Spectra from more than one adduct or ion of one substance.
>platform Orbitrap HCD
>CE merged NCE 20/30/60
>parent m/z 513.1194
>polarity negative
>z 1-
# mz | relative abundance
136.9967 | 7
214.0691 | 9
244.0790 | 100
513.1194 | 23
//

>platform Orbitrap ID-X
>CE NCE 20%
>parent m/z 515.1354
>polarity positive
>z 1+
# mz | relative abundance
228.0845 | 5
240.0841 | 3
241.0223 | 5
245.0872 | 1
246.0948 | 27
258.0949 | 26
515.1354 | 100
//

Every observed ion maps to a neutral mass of 514.1267 from 513.1194 as [M-H]-, 514.1281 from 515.1354 as [M+H]+.
Neutral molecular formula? C25H21F3N4O3S
Exercise: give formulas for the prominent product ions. from the [M+H]+ precursor, 258.0949 C15H16NOS+, 246.0948 C14H16NOS+, 241.0223 C10H4F3N2O2+, 240.0841 C15H14NS+
Name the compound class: Organoheterocyclic compounds > Azoles > Oxadiazoles
Proposed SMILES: O=C(NCC1(c2nc(-c3ccccc3)cs2)CCOCC1)c1cccc(-c2noc(C(F)(F)F)n2)c1
